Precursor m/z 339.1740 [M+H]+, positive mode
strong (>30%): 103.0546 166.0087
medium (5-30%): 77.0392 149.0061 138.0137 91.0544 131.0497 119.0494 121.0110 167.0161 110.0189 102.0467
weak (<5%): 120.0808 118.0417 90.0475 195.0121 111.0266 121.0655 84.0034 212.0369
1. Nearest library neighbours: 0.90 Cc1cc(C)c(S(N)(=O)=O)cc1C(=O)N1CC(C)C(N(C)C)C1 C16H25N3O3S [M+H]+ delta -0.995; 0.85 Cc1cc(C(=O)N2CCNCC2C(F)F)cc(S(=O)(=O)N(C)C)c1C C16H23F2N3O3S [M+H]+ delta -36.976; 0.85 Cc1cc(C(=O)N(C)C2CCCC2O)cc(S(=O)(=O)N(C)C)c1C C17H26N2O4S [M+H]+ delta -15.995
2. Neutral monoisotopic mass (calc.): 338.1664
3. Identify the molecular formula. C17H26N2O3S
4. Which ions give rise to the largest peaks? 166.0087 C8H6O2S+, 149.0061 C8H5OS+, 138.0137 C7H6OS+, 131.0497 C9H7O+, 119.0494 C8H7O+, 103.0546 C8H7+, 91.0544 C7H7+, 77.0392 C6H5+
5. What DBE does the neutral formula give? 6
6. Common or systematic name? N-cyclopropyl-2,4-dimethyl-N-(3-methylbutyl)-5-sulfamoylbenzamide
7. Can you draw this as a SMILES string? Cc1cc(C)c(S(N)(=O)=O)cc1C(=O)N(CCC(C)C)C1CC1
8. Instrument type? Bruker timsTOF Pro 2
9. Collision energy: 60 eV
10. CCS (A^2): 183.1
